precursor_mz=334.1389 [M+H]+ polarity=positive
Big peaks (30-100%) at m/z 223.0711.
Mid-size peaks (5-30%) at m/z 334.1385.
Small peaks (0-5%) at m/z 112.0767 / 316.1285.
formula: C17H20FN3OS
precursor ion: C17H21FN3OS+
fragments: 223.0711 C11H12FN2S+
smiles: Cc1nc(NC(=O)C2CCC(N)C2)sc1Cc1ccccc1F
name: 3-amino-N-{5-[(2-fluorophenyl)methyl]-4-methyl-1,3-thiazol-2-yl}cyclopentane-1-carboxamide
instrument: Bruker timsTOF Pro 2
collision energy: 20 eV
ccs: 180.5
